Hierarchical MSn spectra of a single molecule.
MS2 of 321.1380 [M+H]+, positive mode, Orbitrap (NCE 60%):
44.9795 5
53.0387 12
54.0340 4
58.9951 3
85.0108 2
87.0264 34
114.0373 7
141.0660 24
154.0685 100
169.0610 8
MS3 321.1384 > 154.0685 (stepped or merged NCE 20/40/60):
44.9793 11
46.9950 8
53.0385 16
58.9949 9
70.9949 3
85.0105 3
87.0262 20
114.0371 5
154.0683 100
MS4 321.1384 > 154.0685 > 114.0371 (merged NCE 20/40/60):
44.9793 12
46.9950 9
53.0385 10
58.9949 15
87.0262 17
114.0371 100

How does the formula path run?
C15H21N4O2S+ -(C7H9N3O2)-> C8H12NS+ -(C3H4)-> C5H8NS+
- What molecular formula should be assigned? C15H20N4O2S
- Structure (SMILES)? Cc1nc(C(=O)NC(C)(C)c2nc(C)c(C)s2)c(=O)[nH]c1C
